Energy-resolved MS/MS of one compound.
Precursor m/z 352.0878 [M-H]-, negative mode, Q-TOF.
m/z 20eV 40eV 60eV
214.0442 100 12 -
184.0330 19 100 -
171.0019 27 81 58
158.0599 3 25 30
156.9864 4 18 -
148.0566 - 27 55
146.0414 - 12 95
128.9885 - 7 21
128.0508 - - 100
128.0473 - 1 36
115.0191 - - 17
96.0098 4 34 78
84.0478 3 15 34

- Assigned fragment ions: 214.0442 C10H10ClFNO-; 184.0330 C9H8ClFN-; 171.0019 C8H5ClFO-; 158.0599 C10H8NO-; 156.9864 C7H3ClFO-; 148.0566 C9H7FN-; 146.0414 C9H5FN-; 115.0191 C8H3O-
- Formula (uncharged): C16H17ClFN3O3
- Annotation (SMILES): Cc1cc(CNC(=O)N2CCOC(c3ccc(F)c(Cl)c3)C2)on1
